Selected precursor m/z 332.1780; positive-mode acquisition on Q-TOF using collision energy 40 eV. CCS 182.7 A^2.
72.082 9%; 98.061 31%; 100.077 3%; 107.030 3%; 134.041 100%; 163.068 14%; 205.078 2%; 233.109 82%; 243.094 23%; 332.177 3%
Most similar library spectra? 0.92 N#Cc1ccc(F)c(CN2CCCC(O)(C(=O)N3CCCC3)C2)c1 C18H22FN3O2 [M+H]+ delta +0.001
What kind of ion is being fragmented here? [M+H]+
neutral_monoisotopic_mass: 331.1696
What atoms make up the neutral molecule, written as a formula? C18H22FN3O2
Q: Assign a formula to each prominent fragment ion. 243.094 C14H12FN2O+; 233.109 C13H14FN2O+; 163.068 C9H8FN2+; 134.041 C8H5FN+; 98.061 C5H8NO+; 72.082 C4H10N+
SMILES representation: C(=O)(N1CCCC1)C1(O)CCCN(Cc2ccc(C#N)c(F)c2)C1
